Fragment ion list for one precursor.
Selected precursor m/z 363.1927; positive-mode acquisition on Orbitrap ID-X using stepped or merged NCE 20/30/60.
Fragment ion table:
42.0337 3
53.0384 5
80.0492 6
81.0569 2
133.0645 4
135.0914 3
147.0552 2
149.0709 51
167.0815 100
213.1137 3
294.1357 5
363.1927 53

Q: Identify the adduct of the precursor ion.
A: [M+H]+
Q: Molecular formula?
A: C20H22N6O
Q: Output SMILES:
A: C1CC1c1cc(C(=O)Nc2nc3ccccc3nc2N2CCCC2)nn1C
